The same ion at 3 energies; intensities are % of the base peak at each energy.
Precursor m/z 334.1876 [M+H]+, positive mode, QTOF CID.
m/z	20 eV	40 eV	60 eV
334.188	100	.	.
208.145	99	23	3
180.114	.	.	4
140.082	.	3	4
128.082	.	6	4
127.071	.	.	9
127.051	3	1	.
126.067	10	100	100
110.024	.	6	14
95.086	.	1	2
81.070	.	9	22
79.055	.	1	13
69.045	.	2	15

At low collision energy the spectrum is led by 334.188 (C16H24N5O3+); at high energy, 126.067 (C5H8N3O+) takes over.
Neutral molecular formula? C16H23N5O3. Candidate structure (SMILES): Cc1conc1C(=O)NC1CCCCC1Cc1nn(C)c(=O)n1C.
